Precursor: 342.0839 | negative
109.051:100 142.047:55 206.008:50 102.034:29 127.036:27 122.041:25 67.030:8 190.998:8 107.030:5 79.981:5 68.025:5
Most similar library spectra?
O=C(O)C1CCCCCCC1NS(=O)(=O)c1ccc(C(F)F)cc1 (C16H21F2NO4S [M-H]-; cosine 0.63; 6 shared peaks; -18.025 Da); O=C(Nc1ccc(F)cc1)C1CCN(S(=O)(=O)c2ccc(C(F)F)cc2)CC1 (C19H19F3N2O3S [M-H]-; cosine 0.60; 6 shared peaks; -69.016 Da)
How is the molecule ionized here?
[M-H]-
Candidate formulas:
C13H15F2N5O2S (-0.8 ppm), C11H17F3N3O4P (+0.9 ppm), C8H16ClF2N9S (+1.7 ppm), C14H17NO9 (+2.5 ppm); 39 CHNOPSFCl formulas within 5 ppm
Provide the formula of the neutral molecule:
C13H15F2N5O2S
Which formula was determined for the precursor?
C13H14F2N5O2S-
Write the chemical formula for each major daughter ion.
127.036 C7H5F2-, 109.051 C4H5N4-, 107.030 C7H4F-, 79.981 H2NO2S-, 68.025 C2H2N3-
If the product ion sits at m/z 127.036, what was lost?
C6H9N5O2S
Canonical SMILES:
O=S(=O)(c1cccc(C(F)F)c1)N1CCN(c2ncn[nH]2)CC1
Identified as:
1-[3-(difluoromethyl)benzenesulfonyl]-4-(1H-1,2,4-triazol-3-yl)piperazine
Instrument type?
Orbitrap ID-X
Collision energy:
60% (normalized)
